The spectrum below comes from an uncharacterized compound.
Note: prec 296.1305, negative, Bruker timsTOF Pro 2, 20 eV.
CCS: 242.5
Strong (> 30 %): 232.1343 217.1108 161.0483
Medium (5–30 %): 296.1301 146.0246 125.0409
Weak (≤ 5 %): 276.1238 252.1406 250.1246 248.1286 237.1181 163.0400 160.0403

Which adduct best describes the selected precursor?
[M-H]-
Molecule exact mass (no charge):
297.1376
Determine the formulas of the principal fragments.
232.1343 C14H18NO2-; 217.1108 C13H15NO2-; 161.0483 C9H7NO2-
The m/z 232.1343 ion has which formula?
C14H18NO2-
Which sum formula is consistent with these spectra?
C15H20FNO4
Unsaturation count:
6
Groups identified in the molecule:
carboxylic acid; amide; methoxy; benzene ring; aryl fluoride
Canonical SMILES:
COc1ccc(C(=O)N(CC(=O)O)CC(C)(C)C)c(F)c1
